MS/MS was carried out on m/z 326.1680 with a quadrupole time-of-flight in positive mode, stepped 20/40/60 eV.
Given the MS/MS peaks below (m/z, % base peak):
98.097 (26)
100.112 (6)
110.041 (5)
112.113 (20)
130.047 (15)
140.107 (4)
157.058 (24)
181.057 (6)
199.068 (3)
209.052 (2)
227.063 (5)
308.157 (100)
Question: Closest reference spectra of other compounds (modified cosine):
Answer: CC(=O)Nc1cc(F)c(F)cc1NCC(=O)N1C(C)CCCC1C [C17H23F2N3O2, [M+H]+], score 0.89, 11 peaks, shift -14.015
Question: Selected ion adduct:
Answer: [M+H]+
Question: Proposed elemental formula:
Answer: C16H21F2N3O2
Question: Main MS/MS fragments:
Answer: 308.157 C16H20F2N3O+; 227.063 C10H9F2N2O2+; 181.057 C9H7F2N2+; 157.058 C7H7F2N2+; 130.047 C6H6F2N+; 112.113 C7H14N+; 100.112 C6H14N+; 98.097 C6H12N+
Question: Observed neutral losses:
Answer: H2O (water) to 308.157
Question: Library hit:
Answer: N-(4,5-difluoro-2-{[2-(3-methylpiperidin-1-yl)-2-oxoethyl]amino}phenyl)acetamide
Question: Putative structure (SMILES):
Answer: CC(=O)Nc1cc(F)c(F)cc1NCC(=O)N1CCCC(C)C1
